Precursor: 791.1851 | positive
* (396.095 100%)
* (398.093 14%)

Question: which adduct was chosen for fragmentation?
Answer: [2M+H]+
Question: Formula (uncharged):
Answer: C19H17N5OS2
Question: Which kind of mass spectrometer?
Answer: Bruker timsTOF Pro 2
Question: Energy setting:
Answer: 20 eV
Question: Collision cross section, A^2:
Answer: 274.6
